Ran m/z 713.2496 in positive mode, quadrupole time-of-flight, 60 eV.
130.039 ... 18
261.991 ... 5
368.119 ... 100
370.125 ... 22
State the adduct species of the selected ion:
[2M+Na]+
What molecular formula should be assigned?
C18H17F2N3O2
Parent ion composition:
C36H34F4N6NaO4+
Structure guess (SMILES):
COc1ccc2cccc(CC(=O)NCc3nccn3C(F)F)c2c1
